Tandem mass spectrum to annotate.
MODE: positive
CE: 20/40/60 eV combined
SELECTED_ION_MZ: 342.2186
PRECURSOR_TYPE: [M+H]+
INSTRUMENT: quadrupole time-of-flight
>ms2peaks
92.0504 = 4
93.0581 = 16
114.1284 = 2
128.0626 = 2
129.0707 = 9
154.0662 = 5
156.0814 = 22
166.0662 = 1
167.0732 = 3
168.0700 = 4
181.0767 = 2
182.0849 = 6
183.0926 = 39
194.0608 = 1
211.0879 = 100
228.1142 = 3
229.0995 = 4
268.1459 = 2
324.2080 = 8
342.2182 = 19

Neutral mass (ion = [M+H]+): 342.2186 - 1.0073 = 341.2113 Da.
There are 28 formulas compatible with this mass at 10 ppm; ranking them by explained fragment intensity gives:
C20H27N3O2 +2.9 ppm, 99%
C10H25F2N9O2 +4.1 ppm, 87%
C11H29FN7O2P +2.6 ppm, 82%
C12H29ClFN7O +2.1 ppm, 60%
C15H28ClN7 +5.4 ppm, 55%
C20H27N3O2 (+2.9 ppm, RDBE 9) gives the best fit to the product ions.
Subformula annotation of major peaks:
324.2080 C20H26N3O+, loss of water (H2O)
211.0879 C13H11N2O+, loss of C7H17NO
183.0926 C12H11N2+, loss of C8H17NO2
182.0849 C12H10N2+, loss of C8H18NO2
156.0814 C11H10N+, loss of C9H18N2O2
93.0581 C6H7N+, loss of C14H21N2O2
92.0504 C6H6N+, loss of C14H22N2O2
For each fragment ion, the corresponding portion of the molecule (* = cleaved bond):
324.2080 *C(C(C)C)C(CC)NC(=O)c1cccc(NCc2ccccn2)c1
211.0879 *C(=O)c1cccc(NCc2ccccn2)c1
183.0926 *c1cccc(NCc2ccccn2)c1
182.0849 *c1cccc(NCc2ccccn2)c1
Answer: C20H27N3O2, C(C)C(NC(=O)c1cccc(NCc2ccccn2)c1)C(O)C(C)C
